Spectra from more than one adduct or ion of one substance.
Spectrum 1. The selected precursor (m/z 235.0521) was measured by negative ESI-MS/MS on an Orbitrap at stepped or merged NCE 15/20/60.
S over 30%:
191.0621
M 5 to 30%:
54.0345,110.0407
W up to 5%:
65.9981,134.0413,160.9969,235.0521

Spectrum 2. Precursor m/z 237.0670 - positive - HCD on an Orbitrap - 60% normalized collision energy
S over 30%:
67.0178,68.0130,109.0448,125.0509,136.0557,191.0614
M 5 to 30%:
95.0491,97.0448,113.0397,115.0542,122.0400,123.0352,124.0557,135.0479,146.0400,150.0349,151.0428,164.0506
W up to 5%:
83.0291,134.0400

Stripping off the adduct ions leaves 236.0594 from 235.0521 as [M-H]-; 236.0597 from 237.0670 as [M+H]+.
From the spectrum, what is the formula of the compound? C11H9FN2O3
Which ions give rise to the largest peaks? from the [M-H]- precursor, 191.0621 C10H8FN2O-; 65.9981 C3NO-
Which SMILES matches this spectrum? c1(CC(=O)O)cc(=O)n(-c2ccc(F)cc2)[nH]1
